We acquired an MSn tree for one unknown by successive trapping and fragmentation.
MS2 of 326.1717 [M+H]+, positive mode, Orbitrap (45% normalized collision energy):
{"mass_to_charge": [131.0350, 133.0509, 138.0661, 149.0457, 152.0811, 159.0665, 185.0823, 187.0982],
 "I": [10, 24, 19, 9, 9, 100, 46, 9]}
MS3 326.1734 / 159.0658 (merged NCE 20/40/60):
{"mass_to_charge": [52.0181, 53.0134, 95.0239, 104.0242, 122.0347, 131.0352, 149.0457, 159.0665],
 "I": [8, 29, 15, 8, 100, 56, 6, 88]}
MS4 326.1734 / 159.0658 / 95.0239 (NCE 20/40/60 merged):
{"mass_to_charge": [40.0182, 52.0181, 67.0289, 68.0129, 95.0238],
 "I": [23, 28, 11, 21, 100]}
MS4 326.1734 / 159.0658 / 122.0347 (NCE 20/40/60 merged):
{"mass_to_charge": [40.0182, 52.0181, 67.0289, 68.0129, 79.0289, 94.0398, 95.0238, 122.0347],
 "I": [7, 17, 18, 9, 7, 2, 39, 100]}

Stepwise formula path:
C16H20N7O+, minus C8H13N3O gives C8H7N4+
{"formula": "C16H19N7O", "smiles": "Cn1nc(C2CCN(c3nccc(C#N)n3)CC2)n(C2CC2)c1=O"}
